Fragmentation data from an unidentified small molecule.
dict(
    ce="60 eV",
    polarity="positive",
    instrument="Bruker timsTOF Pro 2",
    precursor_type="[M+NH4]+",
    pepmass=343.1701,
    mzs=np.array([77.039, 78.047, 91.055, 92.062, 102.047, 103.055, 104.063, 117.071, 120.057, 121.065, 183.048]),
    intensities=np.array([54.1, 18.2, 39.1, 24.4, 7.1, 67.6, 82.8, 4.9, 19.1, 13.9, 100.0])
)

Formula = C16H23NO4S
Smiles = Cc1ccc(CNC(=O)C2(C(C)C)COC2)cc1S(C)(=O)=O
Name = N-[(3-methanesulfonyl-4-methylphenyl)methyl]-3-(propan-2-yl)oxetane-3-carboxamide
